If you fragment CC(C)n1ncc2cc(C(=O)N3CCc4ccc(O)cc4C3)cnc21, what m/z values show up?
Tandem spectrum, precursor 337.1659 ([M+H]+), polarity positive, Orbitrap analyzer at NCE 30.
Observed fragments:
m/e I Ion
131.086 26
146.035 71 C7H4N3O+
148.051 109 C7H6N3O+
148.076 304 C9H10NO+
176.071 35 C10H10NO2+
188.082 999 C10H10N3O+
190.098 139 C10H12N3O+
295.119 37 C16H15N4O2+
337.166 214 C19H21N4O2+
